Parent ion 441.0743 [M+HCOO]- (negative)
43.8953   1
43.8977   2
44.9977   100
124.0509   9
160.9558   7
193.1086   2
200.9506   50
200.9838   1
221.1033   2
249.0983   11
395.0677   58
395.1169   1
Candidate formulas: C14H21ClN2O7S (+0.8 ppm), C17H18Cl2N4O3 (+1.3 ppm), C15H14ClF5N4O (-3.9 ppm); 113 CHNOPSFCl formulas within 5 ppm
Anyone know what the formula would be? C17H18Cl2N4O3
Fragment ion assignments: 395.0677 C17H17Cl2N4O3-; 249.0983 C11H13N4O3-; 200.9506 C8H3Cl2O2-
Suggested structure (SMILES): O=C(C)Nc1cnn(C2CCN(C(=O)COc3ccc(Cl)cc3Cl)C2)c1
Instrument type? Orbitrap ID-X
Which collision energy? NCE 20
